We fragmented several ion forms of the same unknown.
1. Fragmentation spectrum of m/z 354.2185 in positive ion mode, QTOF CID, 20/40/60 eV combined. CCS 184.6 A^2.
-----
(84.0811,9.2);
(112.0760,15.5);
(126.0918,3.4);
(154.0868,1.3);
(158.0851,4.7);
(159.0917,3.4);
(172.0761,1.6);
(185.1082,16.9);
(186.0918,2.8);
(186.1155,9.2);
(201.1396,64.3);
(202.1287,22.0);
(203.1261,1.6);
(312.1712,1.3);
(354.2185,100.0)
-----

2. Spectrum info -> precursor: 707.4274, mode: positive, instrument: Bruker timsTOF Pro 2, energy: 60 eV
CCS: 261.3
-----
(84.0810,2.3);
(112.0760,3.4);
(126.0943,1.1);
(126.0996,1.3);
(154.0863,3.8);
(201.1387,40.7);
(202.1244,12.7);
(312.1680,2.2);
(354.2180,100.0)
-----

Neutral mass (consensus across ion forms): 353.2112 from 354.2185 as [M+H]+; 353.2101 from 707.4274 as [2M+H]+
Question: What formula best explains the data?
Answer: C21H27N3O2
Question: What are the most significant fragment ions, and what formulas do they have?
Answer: from the [2M+H]+ precursor, 354.2180 C21H28N3O2+; 201.1387 C13H17N2+; 154.0863 C8H12NO2+; 112.0760 C6H10NO+
Question: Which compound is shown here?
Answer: 1-acetyl-N-[2-methyl-3-(propan-2-yl)quinolin-4-yl]piperidine-3-carboxamide
Question: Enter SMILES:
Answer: C1(C(=O)Nc2c(C(C)C)c(C)nc3ccccc23)CCCN(C(C)=O)C1
